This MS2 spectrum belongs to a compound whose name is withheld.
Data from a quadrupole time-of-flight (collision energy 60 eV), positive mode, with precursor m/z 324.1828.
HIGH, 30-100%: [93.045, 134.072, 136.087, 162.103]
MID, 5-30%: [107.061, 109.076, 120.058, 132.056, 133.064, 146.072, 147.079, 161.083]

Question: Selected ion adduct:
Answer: [M+H]+
Question: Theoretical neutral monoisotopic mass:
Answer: 323.1746
Question: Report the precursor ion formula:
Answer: C18H22N5O+
Question: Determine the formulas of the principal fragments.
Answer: 162.103 C9H12N3+, 136.087 C7H10N3+, 93.045 C5H5N2+
Question: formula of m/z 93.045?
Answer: C5H5N2+
Question: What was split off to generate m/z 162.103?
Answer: C9H10N2O
Question: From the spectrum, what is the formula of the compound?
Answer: C18H21N5O
Question: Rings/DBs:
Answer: 11
Question: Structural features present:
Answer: tertiary amine; aniline nitrogen; benzene ring; piperazine
Question: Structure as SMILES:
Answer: Cc1nccnc1N1CCN(C(C)c2nc3ccccc3o2)CC1
Question: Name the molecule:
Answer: 2-{1-[4-(3-methylpyrazin-2-yl)piperazin-1-yl]ethyl}-1,3-benzoxazole
